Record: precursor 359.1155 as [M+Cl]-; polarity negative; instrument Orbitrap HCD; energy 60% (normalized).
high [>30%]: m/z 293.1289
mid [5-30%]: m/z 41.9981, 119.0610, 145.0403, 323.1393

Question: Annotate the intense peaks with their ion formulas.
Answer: 323.1393 C19H19N2O3-, 293.1289 C18H17N2O2-, 145.0403 C8H5N2O-
Question: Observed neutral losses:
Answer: ClH (hydrogen chloride) to 323.1393
Question: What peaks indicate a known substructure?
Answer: 41.9981 = cyanate
Question: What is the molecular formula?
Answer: C19H20N2O3
Question: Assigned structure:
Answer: O=C(Nc1cnc2c(c1)COCC2)c1cccc(C2CCOC2)c1
